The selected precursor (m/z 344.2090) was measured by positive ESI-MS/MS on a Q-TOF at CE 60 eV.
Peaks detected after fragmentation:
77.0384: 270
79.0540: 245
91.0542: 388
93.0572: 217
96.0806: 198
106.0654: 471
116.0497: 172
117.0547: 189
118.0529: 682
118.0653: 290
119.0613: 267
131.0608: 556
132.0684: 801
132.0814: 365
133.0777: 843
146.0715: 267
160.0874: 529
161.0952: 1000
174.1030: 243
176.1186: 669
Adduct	[M+H]+
Formula	C18H25N5O2
Smiles	CCCc1nc(C)c(C(=O)N2CCCC2c2ccc(N(C)C)nn2)o1
Name	N,N-dimethyl-6-[1-(4-methyl-2-propyl-1,3-oxazole-5-carbonyl)pyrrolidin-2-yl]pyridazin-3-amine
